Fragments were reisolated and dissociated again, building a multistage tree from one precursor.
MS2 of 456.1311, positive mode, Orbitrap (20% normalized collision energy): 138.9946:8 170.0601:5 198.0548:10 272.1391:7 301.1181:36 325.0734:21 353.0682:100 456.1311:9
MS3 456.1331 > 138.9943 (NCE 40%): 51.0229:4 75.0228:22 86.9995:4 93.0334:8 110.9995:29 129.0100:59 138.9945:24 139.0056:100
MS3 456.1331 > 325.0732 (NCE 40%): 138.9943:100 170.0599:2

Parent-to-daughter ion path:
C23H23ClN3O5+ -(C16H19N3O4)-> C7H4ClO+
C23H23ClN3O5+ -(C5H9NO3)-> C18H14ClN2O2+
- How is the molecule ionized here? [M+H]+
- Molecular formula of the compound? C23H22ClN3O5
- Structure, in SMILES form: CCC(NC(=O)C(Cc1cc(=O)[nH]c2ccccc12)NC(=O)c1ccc(Cl)cc1)C(=O)O
